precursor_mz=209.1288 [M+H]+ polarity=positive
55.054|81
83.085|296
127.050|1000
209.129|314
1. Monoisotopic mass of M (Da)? 208.1212
2. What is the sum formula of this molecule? C11H16N2O2
3. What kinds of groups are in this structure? carboxylic acid, pyrazole
4. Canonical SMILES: Cc1c(C(=O)O)cnn1C1CCCCC1
5. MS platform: Orbitrap ID-X
6. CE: NCE 20
